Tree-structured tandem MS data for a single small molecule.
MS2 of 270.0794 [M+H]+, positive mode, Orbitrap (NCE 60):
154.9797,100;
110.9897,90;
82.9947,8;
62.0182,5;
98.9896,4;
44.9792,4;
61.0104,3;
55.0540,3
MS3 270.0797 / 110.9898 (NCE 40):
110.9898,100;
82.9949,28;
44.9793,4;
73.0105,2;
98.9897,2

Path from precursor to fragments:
C12H16NO4S+, minus C7H13NO3 gives C5H3OS+
Which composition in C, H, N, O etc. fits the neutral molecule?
C12H15NO4S
Compound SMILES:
CCC1COCCN1C(=O)c1ccc(C(=O)O)s1
